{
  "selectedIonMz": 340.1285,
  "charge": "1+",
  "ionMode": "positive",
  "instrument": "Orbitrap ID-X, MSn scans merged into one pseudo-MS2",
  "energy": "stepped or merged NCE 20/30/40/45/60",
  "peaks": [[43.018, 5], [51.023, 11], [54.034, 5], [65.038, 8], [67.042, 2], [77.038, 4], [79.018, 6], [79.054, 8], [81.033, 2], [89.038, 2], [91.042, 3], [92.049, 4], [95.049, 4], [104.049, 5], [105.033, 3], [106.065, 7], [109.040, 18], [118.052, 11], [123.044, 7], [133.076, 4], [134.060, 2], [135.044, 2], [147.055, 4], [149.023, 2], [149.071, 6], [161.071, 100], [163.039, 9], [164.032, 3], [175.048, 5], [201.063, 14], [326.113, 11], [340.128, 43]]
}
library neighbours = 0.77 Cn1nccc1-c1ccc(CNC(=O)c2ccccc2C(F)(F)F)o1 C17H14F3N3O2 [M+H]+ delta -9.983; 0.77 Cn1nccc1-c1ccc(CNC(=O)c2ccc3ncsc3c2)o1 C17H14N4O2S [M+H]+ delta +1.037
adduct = [M+H]+
neutral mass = 339.1219
formula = C18H17N3O4
smiles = COC(=O)c1ccc(C(=O)NCc2ccc(-c3ccnn3C)o2)cc1
